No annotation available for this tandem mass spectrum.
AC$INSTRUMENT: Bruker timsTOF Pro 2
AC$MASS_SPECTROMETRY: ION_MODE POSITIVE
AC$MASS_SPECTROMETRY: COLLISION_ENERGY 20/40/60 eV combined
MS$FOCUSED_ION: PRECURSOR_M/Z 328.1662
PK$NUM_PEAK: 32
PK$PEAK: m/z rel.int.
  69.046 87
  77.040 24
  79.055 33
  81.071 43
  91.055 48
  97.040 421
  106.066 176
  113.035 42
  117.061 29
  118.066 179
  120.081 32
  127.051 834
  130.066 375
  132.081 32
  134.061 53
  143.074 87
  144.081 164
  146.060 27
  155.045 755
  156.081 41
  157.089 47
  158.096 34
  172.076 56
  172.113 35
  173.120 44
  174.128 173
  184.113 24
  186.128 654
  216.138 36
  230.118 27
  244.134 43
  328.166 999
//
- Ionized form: [M+H]+
- Write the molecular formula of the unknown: C18H21N3O3
- Canonical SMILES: Cc1noc(COCC(=O)N2CC3(CCCC3)c3ccccc32)n1
